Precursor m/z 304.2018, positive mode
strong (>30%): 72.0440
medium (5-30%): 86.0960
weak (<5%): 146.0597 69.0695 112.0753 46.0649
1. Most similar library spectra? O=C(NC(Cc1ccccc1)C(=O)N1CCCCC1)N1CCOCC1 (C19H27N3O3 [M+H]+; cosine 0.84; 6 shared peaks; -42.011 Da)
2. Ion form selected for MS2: [M+H]+
3. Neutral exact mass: 303.1947
4. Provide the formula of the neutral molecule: C17H25N3O2
5. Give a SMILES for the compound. CN(C)C(=O)NC(Cc1ccccc1)C(=O)N1CCCCC1
6. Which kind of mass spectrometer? Orbitrap ID-X
7. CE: NCE 60%
